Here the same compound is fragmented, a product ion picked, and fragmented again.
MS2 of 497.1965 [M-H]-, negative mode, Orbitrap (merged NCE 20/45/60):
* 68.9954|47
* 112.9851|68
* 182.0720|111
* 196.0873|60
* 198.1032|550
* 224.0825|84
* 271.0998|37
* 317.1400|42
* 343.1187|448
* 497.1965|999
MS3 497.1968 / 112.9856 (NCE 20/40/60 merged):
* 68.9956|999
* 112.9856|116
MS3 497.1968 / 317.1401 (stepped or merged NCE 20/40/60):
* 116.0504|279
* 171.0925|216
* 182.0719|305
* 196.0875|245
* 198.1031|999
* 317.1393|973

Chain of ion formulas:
C32H25N4O2-, minus C13H8O gives C19H17N4O-
1. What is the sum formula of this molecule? C32H26N4O2
2. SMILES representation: Cc1nc2c([nH]1)CCN(C(=O)c1ccc(NC(=O)c3ccccc3-c3ccccc3)cc1)c1ccccc1-2
3. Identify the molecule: Conivaptan
